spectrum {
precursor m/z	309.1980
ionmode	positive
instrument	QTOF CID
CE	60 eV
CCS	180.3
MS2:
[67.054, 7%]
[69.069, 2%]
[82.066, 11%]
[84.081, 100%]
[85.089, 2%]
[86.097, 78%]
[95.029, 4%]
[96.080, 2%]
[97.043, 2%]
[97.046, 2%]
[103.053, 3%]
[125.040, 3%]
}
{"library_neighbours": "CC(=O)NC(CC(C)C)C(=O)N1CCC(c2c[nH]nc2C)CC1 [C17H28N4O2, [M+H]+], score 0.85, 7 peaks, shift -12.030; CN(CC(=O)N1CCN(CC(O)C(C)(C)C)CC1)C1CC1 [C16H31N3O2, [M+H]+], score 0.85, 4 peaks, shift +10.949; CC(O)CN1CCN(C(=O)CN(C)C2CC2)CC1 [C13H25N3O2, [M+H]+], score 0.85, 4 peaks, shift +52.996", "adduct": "[M+H]+", "formula": "C17H25FN2O2", "fragments": "95.029 C6H4F+, 86.097 C5H12N+, 84.081 C5H10N+, 82.066 C5H8N+, 67.054 C5H7+", "smiles": "CC(C)CC(N)C(=O)N1CCC(Oc2ccc(F)cc2)CC1"}
